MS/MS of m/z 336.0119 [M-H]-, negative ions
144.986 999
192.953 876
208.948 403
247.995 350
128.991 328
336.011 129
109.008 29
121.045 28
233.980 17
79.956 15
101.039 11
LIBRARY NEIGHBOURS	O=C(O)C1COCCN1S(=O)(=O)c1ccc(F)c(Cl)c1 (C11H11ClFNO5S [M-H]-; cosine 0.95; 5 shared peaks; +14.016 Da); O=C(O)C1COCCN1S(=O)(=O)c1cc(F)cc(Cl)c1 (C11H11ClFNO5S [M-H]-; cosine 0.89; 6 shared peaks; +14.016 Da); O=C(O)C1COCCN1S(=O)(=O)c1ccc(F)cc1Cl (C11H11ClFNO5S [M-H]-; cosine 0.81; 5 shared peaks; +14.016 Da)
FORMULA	C12H13ClFNO5S
RDBE	6
GROUPS	carboxylic acid; sulfonamide; benzene ring; morpholine; aryl fluoride; aryl chloride
SMILES	CC1OCCN(S(=O)(=O)c2ccc(F)c(Cl)c2)C1C(=O)O
INSTRUMENT	Bruker timsTOF Pro 2
COLLISION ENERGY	stepped 20/40/60 eV
CCS	167.1
